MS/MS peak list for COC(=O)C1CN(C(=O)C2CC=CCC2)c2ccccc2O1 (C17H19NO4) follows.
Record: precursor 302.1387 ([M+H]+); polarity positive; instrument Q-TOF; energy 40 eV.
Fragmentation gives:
+++ (above 30% of base peak): [81.070 [C6H9+]]
++ (5-30%): [79.054 [C6H7+] 134.060 [C8H8NO+]]
+ (below 5%): [77.038 [C6H5+] 106.065 [C7H8N+]]
Ion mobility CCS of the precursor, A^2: 163.4
